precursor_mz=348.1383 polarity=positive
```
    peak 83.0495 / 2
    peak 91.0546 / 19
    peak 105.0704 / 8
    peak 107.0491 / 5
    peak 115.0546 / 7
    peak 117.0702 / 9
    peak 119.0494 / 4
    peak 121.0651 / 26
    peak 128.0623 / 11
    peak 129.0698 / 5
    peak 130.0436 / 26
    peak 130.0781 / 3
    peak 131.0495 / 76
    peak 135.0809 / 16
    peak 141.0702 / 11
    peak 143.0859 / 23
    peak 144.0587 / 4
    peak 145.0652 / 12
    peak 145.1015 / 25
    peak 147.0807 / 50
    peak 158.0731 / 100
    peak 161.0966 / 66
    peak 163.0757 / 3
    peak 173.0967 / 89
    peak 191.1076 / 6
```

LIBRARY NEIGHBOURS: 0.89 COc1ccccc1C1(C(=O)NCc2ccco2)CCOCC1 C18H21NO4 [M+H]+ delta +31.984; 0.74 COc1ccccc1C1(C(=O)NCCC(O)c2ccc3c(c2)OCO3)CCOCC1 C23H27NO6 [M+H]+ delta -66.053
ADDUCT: [M+H]+
NEUTRAL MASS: 347.1304
FORMULA: C17H21N3O3S
PRECURSOR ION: C17H22N3O3S+
FRAGMENTS: 173.0967 C12H13O+; 161.0966 C11H13O+; 147.0807 C10H11O+; 145.1015 C11H13+; 143.0859 C11H11+; 131.0495 C9H7O+; 130.0436 C4H8N3S+; 121.0651 C8H9O+
NAME: N-(5-ethyl-1,3,4-thiadiazol-2-yl)-4-(2-methoxyphenyl)oxane-4-carboxamide
SMILES: CCc1nnc(NC(=O)C2(c3ccccc3OC)CCOCC2)s1
INSTRUMENT: Bruker timsTOF Pro 2
COLLISION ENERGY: 40 eV
CCS: 181.8
